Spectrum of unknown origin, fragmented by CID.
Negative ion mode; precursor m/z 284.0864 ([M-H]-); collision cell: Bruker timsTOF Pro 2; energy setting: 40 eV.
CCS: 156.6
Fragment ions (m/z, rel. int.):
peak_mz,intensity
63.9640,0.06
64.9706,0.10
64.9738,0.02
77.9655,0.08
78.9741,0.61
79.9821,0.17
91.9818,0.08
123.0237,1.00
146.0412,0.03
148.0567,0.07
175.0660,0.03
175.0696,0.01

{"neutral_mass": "285.0947", "precursor_ion": "C12H15FN3O2S-", "fragments": "123.0237 C2H7N2O2S-, 91.9818 CH2NO2S-, 79.9821 H2NO2S-, 78.9741 HNO2S-, 64.9706 HO2S-", "formula": "C12H16FN3O2S", "rdbe": "6", "groups": "sulfonamide, benzene ring, indole, aryl fluoride", "smiles": "CN(C)S(=O)(=O)NCCc1c[nH]c2cc(F)ccc12"}
